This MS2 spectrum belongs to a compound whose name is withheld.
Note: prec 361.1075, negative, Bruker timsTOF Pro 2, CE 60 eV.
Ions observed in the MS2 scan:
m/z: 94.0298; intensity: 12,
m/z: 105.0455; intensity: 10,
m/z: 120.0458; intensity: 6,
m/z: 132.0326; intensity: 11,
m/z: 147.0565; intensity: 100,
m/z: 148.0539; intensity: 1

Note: [M-H]- assumed; M = 361.1075 + 1.0073 = 362.1148 Da.
Mass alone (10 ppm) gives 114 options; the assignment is C17H19ClN4O3, error +0.6 ppm, RDBE 10.
Explaining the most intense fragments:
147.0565 C8H7N2O-, loss of C9H11ClN2O2
120.0458 C7H6NO-, loss of C10H12ClN3O2
105.0455 C6H5N2-, loss of C11H13ClN2O3
94.0298 C5H4NO-, loss of C12H14ClN3O2
Annotation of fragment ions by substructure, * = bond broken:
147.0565 *Nc1ccc(NC(C)=O)c(*)c1
The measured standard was N-(3-chloro-4-acetamidophenyl)-4-(3-cyclopropyl-1,2,4-oxadiazol-5-yl)butanamide (C17H19ClN4O3), SMILES CC(=O)Nc1ccc(NC(=O)CCCc2nc(C3CC3)no2)cc1Cl.
